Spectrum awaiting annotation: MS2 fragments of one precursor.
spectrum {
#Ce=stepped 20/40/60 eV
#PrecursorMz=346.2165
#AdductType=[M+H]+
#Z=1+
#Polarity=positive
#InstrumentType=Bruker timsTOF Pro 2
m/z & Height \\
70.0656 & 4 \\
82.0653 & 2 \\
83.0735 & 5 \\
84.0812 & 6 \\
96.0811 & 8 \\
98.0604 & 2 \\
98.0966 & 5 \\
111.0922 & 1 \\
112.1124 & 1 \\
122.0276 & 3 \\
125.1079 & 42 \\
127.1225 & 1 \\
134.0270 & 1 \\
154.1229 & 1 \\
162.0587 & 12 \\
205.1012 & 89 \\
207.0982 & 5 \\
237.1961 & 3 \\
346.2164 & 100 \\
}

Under [M+H]+, neutral M equals 346.2165 - 1.0073 = 345.2092 Da.
24 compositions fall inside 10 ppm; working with C16H31N3O3S (+1.8 ppm; RDBE 3).
Taking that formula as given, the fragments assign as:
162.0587 C6H12NO2S+, loss of C10H20N2O
125.1079 C7H13N2+, loss of C9H19NO3S
98.0966 C6H12N+, loss of C10H20N2O3S
96.0811 C6H10N+, loss of C10H22N2O3S
84.0812 C5H10N+, loss of C11H22N2O3S; tetrahydropyridinium (piperidine type)
83.0735 C5H9N+, loss of C11H23N2O3S
70.0656 C4H8N+, loss of C12H24N2O3S
Fragment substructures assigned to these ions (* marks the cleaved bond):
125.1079 *CN1CCC(N(*)C)CC1
98.0966 *NC1CCCCC1
96.0811 *NC1CCCCC1
84.0812 *C1CCN(*)CC1
Solution: N-cyclohexyl-3-[4-(N-methylmethanesulfonamido)piperidin-1-yl]propanamide (C16H31N3O3S), SMILES CN(C1CCN(CCC(=O)NC2CCCCC2)CC1)S(C)(=O)=O.
